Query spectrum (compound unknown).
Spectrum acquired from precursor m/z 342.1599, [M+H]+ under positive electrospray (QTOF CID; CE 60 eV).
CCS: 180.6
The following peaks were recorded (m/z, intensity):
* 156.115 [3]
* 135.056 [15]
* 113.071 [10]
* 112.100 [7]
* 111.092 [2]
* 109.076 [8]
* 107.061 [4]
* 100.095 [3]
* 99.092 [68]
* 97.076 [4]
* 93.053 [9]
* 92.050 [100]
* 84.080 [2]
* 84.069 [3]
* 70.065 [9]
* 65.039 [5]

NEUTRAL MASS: 341.1522
PRECURSOR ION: C14H24N5O3S+
FRAGMENTS: 135.056 C7H7N2O+, 99.092 C5H11N2+, 92.050 C6H6N+
FORMULA: C14H23N5O3S
RDBE: 6
GROUPS: tertiary amine, sulfonamide, urea, pyridine, piperazine
SMILES: CS(=O)(=O)N1CCN(CCNC(=O)NCc2ccccn2)CC1
NAME: 3-[2-(4-methanesulfonylpiperazin-1-yl)ethyl]-1-[(pyridin-2-yl)methyl]urea
